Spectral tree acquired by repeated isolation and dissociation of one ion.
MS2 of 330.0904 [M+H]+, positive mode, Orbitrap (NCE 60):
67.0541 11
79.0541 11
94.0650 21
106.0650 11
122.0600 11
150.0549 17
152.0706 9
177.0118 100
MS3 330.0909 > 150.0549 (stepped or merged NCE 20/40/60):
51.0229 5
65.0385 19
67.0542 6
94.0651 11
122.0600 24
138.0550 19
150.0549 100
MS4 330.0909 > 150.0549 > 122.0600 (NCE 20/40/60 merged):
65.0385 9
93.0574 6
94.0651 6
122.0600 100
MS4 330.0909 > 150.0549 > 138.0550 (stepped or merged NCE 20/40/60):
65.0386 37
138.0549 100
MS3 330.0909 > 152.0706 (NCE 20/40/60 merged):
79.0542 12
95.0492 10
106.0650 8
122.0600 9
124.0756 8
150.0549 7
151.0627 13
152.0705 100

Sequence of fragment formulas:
C16H16N3O3S+ -(C8H8N2OS)-> C8H8NO2+ -(CO)-> C7H8NO+
C16H16N3O3S+ -(C8H8N2OS)-> C8H8NO2+ -(C)-> C7H8NO2+
C16H16N3O3S+ -(C8H6N2OS)-> C8H10NO2+
Question: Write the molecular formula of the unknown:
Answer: C16H15N3O3S
Question: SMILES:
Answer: O=C(Nc1ccc2ncsc2c1)c1coc(C2CCOCC2)n1
